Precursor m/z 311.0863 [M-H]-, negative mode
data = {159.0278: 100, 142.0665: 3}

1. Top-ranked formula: C17H16N2O2S
2. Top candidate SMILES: Cc1cc(NC(=O)C(C)Sc2ccc3ccccc3c2)on1
3. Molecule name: N-(3-methyl-1,2-oxazol-5-yl)-2-(naphthalen-2-ylsulfanyl)propanamide
4. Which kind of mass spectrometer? Bruker timsTOF Pro 2
5. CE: 60 eV
6. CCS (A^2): 177.9
